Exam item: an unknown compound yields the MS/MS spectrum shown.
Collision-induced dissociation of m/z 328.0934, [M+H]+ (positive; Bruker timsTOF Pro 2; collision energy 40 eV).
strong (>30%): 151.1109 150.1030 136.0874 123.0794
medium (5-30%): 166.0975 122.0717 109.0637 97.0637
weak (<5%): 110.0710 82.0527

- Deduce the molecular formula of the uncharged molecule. C14H15F2N3O2S
- Propose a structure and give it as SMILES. O=S(=O)(Cc1nnc2n1CCCCC2)c1cc(F)ccc1F
